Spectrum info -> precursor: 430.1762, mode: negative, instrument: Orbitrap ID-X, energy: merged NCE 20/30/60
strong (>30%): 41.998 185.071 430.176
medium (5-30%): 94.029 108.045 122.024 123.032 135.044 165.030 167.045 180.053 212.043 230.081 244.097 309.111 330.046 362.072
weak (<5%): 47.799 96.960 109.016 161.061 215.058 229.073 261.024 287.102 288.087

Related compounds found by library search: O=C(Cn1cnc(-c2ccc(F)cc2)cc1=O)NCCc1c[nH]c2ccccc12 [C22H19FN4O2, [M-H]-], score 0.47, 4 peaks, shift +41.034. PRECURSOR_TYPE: [M-H]-. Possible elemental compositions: C17H35ClFN3O2S2 (-2.0 ppm), C25H25N3O4 (-2.4 ppm), C14H30FN5O7S (-3.5 ppm); 71 CHNOPSFCl formulas within 5 ppm. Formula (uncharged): C25H25N3O4. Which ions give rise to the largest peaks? 185.071 C11H9N2O-; 94.029 C5H4NO-; 41.998 CNO-. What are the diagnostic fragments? 41.998 = cyanate. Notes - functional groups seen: amide; methoxy; benzene ring; pyridine; indole. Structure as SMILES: c1cccc2[nH]cc(CCNC(=O)c3cc(=O)c(OCc4cccc(OC)c4)cn3C)c12.
